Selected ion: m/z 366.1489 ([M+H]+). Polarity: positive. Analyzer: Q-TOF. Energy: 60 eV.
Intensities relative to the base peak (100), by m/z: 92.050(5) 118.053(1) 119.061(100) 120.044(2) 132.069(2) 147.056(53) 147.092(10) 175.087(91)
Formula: C17H23N3O4S
Precursor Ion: C17H24N3O4S+
Fragments: 175.087 C10H11N2O+; 147.056 C8H7N2O+; 119.061 C7H7N2+
Groups: amide; sulfone; benzene ring; piperidine; imidazole
Smiles: CCn1c(=O)n(CC(=O)N2CCCC(S(C)(=O)=O)C2)c2ccccc21
Name: 1-ethyl-3-[2-(3-methanesulfonylpiperidin-1-yl)-2-oxoethyl]-2,3-dihydro-1H-1,3-benzodiazol-2-one
